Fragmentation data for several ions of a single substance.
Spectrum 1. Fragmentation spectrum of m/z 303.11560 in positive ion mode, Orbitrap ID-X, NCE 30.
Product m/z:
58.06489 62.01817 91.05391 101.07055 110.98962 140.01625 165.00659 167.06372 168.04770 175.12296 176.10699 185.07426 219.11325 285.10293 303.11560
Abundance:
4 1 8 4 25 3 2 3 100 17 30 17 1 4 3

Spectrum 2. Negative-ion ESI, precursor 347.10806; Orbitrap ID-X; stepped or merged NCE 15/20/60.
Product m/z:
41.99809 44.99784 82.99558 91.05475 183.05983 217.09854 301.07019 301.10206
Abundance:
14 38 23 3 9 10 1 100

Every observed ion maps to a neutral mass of 302.1083 from 303.11560 as [M+H]+; 302.1099 from 347.10806 as [M+HCOO]-.
{"formula": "C16H18N2O2S", "fragments": "from the [M+H]+ precursor, 185.07426 C8H13N2OS+; 176.10699 C11H14NO+; 175.12296 C11H15N2+; 168.04770 C8H10NOS+; 110.98962 C5H3OS+", "name": "N-{3-[(phenylacetyl)amino]propyl}thiophene-2-carboxamide", "smiles": "O=C(Cc1ccccc1)NCCCNC(=O)c1cccs1"}
